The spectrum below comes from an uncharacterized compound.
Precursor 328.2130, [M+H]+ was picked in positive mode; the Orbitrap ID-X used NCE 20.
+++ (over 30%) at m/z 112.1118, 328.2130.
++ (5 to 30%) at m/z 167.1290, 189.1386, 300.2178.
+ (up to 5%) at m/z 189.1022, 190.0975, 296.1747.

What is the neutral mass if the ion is [M+H]+? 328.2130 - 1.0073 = 327.2057 Da.
My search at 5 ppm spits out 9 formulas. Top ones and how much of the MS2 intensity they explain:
C18H25N5O -0.6 ppm, 100%
C10H29N7O3S +1.4 ppm, 70%
C10H27ClFN9 -1.4 ppm, 78%
C15H26FN5O2 -4.1 ppm, 85%
Fragment-based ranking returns C18H25N5O; error = -0.6 ppm, RDBE = 9.
Observed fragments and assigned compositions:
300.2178 C17H26N5+, loss of carbon monoxide (CO)
190.0975 C10H12N3O+, loss of C8H14N2
167.1290 C8H15N4+, loss of C10H11NO
112.1118 C7H14N+, loss of C11H12N4O
Structural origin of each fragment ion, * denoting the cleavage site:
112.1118 *C1CCCN(CC)C1
Match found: C18H25N5O / c1(C(=O)NC2CCCN(CC)C2)cn(CCc2ccccc2)nn1
